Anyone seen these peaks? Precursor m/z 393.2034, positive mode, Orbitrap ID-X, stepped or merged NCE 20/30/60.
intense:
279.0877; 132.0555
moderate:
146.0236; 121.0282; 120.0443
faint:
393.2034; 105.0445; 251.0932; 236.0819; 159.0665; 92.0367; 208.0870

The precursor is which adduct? [M+H]+
Formula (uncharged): C21H24N6O2
Functional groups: amide; tertiary amine; benzene ring; piperazine; pyrimidine
Give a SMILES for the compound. CCN1CCN(C(=O)c2ccc(NC(=O)c3nc(C)nc4[nH]ccc34)cc2)CC1
